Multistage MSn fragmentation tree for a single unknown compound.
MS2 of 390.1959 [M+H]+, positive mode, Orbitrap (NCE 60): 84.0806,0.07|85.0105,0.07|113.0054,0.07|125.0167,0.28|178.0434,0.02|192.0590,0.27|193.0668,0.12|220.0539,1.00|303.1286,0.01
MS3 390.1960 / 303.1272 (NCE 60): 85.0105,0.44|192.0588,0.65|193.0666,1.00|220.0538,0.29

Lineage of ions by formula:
C19H28N5O2S+, minus C4H9NO gives C15H19N4OS+
{"formula": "C19H27N5O2S", "smiles": "Cc1nc(-c2ccn(C)n2)sc1CC(=O)N1CCC(N2CCOCC2)CC1"}
